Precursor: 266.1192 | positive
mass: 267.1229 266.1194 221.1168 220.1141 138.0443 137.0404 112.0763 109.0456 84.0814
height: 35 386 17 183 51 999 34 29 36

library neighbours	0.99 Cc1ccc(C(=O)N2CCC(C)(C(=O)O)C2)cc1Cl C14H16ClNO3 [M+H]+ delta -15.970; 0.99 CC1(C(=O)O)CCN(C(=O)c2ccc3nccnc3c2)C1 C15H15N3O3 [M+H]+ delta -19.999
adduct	[M+H]+
candidate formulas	C14H16FNO3 (+1.9 ppm), C11H17F2NO4 (-2.4 ppm), C9H19N3O4S (+8.7 ppm); 17 CHNOPSFCl formulas within 10 ppm
formula	C14H16FNO3
diagnostic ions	109.0456 = fluorobenzyl
rdbe	7
smiles	Cc1ccc(C(=O)N2CCC(C)(C(=O)O)C2)cc1F
name	1-(3-fluoro-4-methylbenzoyl)-3-methylpyrrolidine-3-carboxylic acid
instrument	Bruker timsTOF Pro 2
collision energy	20 eV
ccs	158.7
